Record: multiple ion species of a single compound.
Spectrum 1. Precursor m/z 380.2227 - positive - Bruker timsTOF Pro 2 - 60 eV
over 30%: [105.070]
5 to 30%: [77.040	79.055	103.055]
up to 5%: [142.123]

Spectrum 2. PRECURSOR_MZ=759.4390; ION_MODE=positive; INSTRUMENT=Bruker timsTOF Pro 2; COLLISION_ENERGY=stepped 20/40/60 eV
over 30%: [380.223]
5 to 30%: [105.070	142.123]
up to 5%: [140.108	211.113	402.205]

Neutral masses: 379.2154 from 380.2227 as [M+H]+, 379.2159 from 759.4390 as [2M+H]+.
FORMULA	C24H29NO3
FRAGMENTS	from the [M+H]+ precursor, 142.123 C8H16NO+; 105.070 C8H9+; 103.055 C8H7+; 79.055 C6H7+; 77.040 C6H5+
SMILES	Cc1cccc(COc2cccc(CC(=O)N3CCC4(CCCOC4)C3)c2)c1
NAME	2-{3-[(3-methylphenyl)methoxy]phenyl}-1-{7-oxa-2-azaspiro[4.5]decan-2-yl}ethan-1-one
